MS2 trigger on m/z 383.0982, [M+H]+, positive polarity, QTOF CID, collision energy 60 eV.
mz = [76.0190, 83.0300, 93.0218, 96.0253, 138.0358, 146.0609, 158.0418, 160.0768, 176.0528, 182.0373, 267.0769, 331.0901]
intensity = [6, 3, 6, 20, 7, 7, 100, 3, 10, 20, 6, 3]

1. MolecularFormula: C18H17ClF2N2O3
2. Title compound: 5-chloro-1-[4-(2,2-difluoroethoxy)pyridine-2-carbonyl]-8-methoxy-1,2,3,4-tetrahydroquinoline
3. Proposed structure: O(C)c1ccc(Cl)c2c1N(C(=O)c1cc(OCC(F)F)ccn1)CCC2
